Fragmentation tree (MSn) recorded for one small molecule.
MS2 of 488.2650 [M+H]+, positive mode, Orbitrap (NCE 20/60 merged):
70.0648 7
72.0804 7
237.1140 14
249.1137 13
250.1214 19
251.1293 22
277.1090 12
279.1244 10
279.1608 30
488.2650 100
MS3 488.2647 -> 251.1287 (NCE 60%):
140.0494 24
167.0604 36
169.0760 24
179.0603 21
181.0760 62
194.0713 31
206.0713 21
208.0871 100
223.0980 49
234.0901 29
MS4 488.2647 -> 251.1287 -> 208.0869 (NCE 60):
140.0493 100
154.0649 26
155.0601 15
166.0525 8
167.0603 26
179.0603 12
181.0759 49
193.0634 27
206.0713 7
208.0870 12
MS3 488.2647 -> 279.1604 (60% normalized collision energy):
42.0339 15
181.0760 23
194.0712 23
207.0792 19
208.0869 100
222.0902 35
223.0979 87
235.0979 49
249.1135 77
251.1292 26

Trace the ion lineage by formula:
C28H34N5O3+ -(C13H19NO3)-> C15H15N4+ -(C2H5N)-> C13H10N3+
C28H34N5O3+ -(C11H15NO3)-> C17H19N4+
FORMULA: C28H33N5O3
SMILES: CCN(CC)c1ncnc2c(-c3ccccc3)cn(CC(=O)NCCc3ccc(OC)c(OC)c3)c12
